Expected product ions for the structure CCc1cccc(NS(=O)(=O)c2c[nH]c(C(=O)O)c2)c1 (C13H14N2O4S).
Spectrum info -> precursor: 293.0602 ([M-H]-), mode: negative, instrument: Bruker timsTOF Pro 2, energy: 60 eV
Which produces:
63.9643 / 58, 64.0198 / 266, 64.0214 / 63, 65.0284 / 523, 65.0323 / 94, 66.0353 / 747, 81.0229 / 967, 105.0583 / 435, 109.0173 / 91, 118.0662 / 94, 118.0689 / 89, 119.0763 / 719, 120.0815 / 999, 128.9874 / 34, 128.9918 / 75, 130.0532 / 979, 145.0765 / 504, 146.0723 / 20, 183.0902 / 20
Collision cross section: 162.0
